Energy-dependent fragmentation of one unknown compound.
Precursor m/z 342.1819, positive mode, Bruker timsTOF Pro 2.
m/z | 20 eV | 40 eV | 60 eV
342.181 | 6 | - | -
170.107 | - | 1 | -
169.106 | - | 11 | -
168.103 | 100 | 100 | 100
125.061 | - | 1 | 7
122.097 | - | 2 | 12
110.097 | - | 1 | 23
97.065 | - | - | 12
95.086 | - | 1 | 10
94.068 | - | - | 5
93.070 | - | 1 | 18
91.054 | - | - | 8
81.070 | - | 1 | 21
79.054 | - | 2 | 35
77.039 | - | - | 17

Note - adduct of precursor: [M+H]+
Determine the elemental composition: C19H23N3O3
Report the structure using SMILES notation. O=C(O)C12CCCC1CN(Cc1nc(CCc3ccccc3)no1)C2
